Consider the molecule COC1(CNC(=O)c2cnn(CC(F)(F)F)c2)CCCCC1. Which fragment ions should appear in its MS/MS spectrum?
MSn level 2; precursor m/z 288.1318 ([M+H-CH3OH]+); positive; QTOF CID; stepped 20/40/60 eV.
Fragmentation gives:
peak_mz = 67.054 95.086 118.123 157.021 177.028 194.054 206.054 288.132
Height = 4 14 4 4 100 10 3 41
annotation = [C5H7+] [C7H11+] - [C6H3F2N2O+] [C6H4F3N2O+] [C6H7F3N3O+] [C7H7F3N3O+] [C13H17F3N3O+]
